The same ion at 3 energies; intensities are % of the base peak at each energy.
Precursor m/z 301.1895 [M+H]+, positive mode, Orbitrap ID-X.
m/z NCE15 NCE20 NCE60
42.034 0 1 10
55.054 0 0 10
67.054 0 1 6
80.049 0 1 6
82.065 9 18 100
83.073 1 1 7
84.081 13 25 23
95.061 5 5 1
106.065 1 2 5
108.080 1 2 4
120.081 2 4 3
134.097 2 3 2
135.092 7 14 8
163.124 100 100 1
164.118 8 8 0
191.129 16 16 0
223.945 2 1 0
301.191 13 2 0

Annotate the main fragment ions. 191.129 C10H15N4+; 135.092 C8H11N2+; 84.081 C5H10N+; 82.065 C5H8N+; 55.054 C4H7+; 42.034 C2H4N+. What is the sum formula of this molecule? C14H20N8. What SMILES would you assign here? c1c(C2CC2)nnn1C1CCN(Cc2nnnn2C2CC2)C1.
